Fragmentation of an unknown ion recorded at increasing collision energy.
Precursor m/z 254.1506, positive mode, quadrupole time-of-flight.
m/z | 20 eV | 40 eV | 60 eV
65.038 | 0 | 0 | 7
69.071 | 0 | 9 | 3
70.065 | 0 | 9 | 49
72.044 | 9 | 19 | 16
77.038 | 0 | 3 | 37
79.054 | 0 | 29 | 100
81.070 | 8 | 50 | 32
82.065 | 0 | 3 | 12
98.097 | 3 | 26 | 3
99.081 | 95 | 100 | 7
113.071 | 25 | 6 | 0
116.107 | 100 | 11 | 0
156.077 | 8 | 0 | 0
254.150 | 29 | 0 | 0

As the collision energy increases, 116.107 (C6H14NO+) gives way to 79.054 (C6H7+) as the dominant ion.
Adduct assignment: [M+H]+
Key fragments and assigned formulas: 116.107 C6H14NO+; 113.071 C5H9N2O+; 99.081 C6H11O+; 98.097 C6H12N+; 82.065 C5H8N+; 81.070 C6H9+; 79.054 C6H7+; 72.044 C3H6NO+
Neutral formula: C12H19N3O3
Proposed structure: Cc1noc(C)c1NC(=O)NC(C)C1CCCO1
